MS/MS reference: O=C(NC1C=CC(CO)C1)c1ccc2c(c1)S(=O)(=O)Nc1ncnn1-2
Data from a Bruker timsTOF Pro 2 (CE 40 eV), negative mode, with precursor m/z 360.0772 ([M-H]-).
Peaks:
M/Z,relative abundance [%]
122.0064,6
156.0439,100
157.0513,33
182.0472,12
200.0575,35
250.0736,6
264.0885,13
266.1048,18
272.1040,37
296.1153,56
360.0764,16
Ion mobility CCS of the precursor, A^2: 185.6
